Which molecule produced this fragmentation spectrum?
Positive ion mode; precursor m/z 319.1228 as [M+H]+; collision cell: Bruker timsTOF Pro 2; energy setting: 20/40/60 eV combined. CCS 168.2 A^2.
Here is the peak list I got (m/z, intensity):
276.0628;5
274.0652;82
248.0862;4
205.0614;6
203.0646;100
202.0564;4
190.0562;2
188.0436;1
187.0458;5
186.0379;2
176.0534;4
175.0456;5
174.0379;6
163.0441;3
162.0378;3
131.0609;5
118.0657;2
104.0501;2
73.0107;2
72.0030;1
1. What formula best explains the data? C15H18N4O2S
2. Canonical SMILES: CCNC(=O)NC(=O)CNc1cccc(-c2nc(C)cs2)c1
